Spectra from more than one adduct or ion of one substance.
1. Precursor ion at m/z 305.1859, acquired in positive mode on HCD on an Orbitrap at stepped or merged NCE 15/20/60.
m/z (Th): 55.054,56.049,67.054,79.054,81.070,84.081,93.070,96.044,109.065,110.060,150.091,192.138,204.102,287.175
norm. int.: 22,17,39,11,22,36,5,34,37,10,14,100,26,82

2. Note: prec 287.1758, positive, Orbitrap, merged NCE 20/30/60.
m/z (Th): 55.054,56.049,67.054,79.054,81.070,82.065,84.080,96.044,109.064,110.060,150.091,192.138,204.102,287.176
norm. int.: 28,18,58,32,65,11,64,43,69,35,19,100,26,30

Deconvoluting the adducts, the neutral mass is 304.1786 from 305.1859 as [M+H]+; 304.1791 from 287.1758 as [M+H-H2O]+.
{"formula": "C17H24N2O3", "fragments": "from the [M+H]+ precursor, 287.175 C17H23N2O2+, 192.138 C12H18NO+, 109.065 C7H9O+, 84.081 C5H10N+, 67.054 C5H7+", "smiles": "CC(O)(CC(=O)N1CCC(Oc2ccccn2)CC1)C1CC1"}
